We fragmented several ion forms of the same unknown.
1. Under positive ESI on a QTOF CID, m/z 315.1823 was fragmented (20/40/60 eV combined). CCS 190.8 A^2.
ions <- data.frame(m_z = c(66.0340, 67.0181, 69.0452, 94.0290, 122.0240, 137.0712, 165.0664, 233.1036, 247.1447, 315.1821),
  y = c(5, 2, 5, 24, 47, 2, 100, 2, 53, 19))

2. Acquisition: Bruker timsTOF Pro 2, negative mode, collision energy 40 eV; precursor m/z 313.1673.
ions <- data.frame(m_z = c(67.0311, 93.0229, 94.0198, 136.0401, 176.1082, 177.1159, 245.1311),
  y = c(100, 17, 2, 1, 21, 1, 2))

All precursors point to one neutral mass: 314.1750 from 315.1823 as [M+H]+, 314.1746 from 313.1673 as [M-H]-.
Predicted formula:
C17H22N4O2
What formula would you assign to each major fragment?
from the [M+H]+ precursor, 247.1447 C14H19N2O2+, 165.0664 C8H9N2O2+, 122.0240 C6H4NO2+, 94.0290 C5H4NO+, 66.0340 C4H4N+
Suggested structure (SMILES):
O=C(NCCn1ccnc1)c1ccnc(OC2CCCCC2)c1
